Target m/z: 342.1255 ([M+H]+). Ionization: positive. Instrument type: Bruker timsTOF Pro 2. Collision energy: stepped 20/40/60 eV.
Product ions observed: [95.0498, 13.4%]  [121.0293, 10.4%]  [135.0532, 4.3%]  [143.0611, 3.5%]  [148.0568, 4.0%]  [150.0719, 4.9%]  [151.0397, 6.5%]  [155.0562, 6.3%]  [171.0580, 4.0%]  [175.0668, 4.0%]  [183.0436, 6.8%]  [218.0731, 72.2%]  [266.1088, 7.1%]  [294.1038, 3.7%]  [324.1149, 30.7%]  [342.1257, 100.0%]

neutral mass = 341.1176
precursor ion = C18H17FN3O3+
fragments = 324.1149 C18H15FN3O2+, 266.1088 C16H13FN3+, 218.0731 C11H9FN3O+, 155.0562 C7H9NO3+, 151.0397 C8H7O3+
neutral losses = H2O (water) to 324.1149
formula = C18H16FN3O3
rdbe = 12
groups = amide, benzene ring, furan, pyrazole, aryl fluoride
smiles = Cc1ccc(F)c(-c2cc(NC(=O)c3occ4c3CCOC4)[nH]n2)c1
name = N-[3-(2-fluoro-5-methylphenyl)-1H-pyrazol-5-yl]-4H,6H,7H-furo[3,4-c]pyran-1-carboxamide
